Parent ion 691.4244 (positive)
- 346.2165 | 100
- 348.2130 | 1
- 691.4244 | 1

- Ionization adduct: [2M+H]+
- exact_mass_neutral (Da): 345.2086
- Identify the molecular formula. C16H31N3O3S
- Instrument: Bruker timsTOF Pro 2
- Which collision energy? 20 eV
- CCS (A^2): 262.6
